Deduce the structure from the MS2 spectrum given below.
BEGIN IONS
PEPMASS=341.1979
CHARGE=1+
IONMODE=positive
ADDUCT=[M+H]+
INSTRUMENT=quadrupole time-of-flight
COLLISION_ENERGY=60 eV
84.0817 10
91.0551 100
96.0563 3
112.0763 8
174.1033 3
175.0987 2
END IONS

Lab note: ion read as [M+H]+, so M = 341.1979 - 1.0073 = 340.1906 Da.
Elemental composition C19H24N4O2 (+2.1 ppm, RDBE 10), picked from 39 formulas within 10 ppm.
Working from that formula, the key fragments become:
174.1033 C10H12N3+, loss of C9H13NO2
112.0763 C6H10NO+, loss of C13H15N3O
91.0551 C7H7+, loss of C12H18N4O2; benzyl/tropylium
84.0817 C5H10N+, loss of C14H15N3O2; tetrahydropyridinium (piperidine type)
Which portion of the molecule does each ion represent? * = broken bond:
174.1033 *Nc1nccn1Cc1ccccc1
91.0551 *Cc1ccccc1
84.0817 *C1CCCN(*)C1
The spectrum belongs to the C19H24N4O2 compound CCC(=O)N1CCCC(C(=O)Nc2nccn2Cc2ccccc2)C1.
